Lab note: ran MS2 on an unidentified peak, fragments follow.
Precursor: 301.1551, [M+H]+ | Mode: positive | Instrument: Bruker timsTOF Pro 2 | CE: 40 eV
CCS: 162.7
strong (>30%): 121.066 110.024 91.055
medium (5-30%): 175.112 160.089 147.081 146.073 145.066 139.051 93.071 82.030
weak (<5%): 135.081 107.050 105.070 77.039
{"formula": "C17H20N2O3", "smiles": "COc1ccccc1CC1CCCN1C(=O)c1cc(C)no1"}
